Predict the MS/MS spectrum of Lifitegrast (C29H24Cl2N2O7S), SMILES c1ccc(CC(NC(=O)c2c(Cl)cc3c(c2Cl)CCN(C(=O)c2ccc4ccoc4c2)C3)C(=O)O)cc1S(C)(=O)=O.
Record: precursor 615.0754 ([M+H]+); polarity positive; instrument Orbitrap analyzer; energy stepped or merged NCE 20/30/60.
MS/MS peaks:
    372.0196	11 [C19H12Cl2NO3+]
    227.9983	10 [C10H8Cl2NO+]
    168.0889	2
    145.0284	100 [C9H5O2+]
    135.0439	2
    89.0383	4 [C7H5+]
